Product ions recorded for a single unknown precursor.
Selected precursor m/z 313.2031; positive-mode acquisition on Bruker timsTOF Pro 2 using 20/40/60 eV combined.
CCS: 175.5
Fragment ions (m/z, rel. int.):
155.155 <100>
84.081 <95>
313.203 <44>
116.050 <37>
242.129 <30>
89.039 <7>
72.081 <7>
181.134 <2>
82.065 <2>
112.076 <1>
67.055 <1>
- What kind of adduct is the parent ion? [M+H]+
- Chemical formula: C18H24N4O
- Assigned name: N-[(3-cyanophenyl)methyl]-2-[(pyrrolidin-1-yl)methyl]pyrrolidine-1-carboxamide
- Canonical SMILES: N#Cc1cccc(CNC(=O)N2CCCC2CN2CCCC2)c1
